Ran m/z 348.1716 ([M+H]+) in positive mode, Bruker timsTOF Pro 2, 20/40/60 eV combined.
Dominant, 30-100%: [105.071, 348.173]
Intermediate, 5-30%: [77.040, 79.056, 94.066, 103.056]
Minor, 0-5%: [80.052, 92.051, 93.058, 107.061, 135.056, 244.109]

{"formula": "C21H21N3O2", "smiles": "Cc1ccccc1CN(Cc1cccnc1)C(=O)c1cc(C2CC2)on1"}
